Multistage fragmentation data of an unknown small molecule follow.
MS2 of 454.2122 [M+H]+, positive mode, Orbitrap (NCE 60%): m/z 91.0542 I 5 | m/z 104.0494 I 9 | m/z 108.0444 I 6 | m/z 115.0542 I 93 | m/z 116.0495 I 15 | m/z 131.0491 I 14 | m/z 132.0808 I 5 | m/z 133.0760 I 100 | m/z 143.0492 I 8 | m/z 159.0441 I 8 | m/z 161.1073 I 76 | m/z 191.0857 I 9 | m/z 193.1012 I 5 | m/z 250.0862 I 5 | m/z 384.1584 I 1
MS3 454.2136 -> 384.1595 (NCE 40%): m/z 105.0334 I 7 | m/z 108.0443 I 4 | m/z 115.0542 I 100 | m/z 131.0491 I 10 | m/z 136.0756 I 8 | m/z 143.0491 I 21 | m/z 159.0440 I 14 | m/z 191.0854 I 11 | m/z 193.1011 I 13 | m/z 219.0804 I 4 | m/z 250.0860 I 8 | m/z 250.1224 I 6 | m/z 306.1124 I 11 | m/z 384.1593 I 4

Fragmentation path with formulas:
C28H28N3O3+ -(C3H6N2)-> C25H22NO3+
1. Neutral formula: C28H27N3O3
2. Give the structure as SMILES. CCOc1ccc(N2C(=O)C3C(c4ccccc4)N4CCCN4C3(c3ccccc3)C2=O)cc1
